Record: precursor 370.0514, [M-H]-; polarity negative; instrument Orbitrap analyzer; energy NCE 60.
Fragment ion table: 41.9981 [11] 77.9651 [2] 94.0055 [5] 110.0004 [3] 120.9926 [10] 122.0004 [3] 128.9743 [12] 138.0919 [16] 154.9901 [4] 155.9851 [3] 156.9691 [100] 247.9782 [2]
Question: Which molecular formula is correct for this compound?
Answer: C16H18ClNO5S
Question: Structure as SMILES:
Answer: O=C(CC1CCC2CC12)NS(=O)(=O)c1cc2c(cc1Cl)OCCO2
